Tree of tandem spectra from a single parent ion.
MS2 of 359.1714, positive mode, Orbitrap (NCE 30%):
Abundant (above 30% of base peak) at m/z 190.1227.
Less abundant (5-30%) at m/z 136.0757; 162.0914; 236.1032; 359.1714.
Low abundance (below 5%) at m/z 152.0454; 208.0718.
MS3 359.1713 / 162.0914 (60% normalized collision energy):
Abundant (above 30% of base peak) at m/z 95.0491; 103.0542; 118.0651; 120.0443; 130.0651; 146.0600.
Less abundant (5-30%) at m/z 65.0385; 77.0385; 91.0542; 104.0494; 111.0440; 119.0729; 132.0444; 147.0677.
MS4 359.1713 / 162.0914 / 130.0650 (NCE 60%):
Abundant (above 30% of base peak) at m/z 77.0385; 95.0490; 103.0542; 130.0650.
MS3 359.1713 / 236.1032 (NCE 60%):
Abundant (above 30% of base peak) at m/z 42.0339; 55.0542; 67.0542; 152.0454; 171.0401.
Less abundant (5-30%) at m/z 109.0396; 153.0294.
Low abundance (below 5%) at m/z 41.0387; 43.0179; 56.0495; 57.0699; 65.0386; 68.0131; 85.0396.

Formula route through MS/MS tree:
C18H23N4O4+, minus C8H11N3O3 gives C10H12NO+, minus CH4O gives C9H8N+
C18H23N4O4+, minus C7H9NO gives C11H14N3O3+
What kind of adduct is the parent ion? [M+H]+
Formula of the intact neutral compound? C18H22N4O4
Compound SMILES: COc1ccccc1N1CCC(NC(=O)c2cn(C)c(=O)[nH]c2=O)CC1
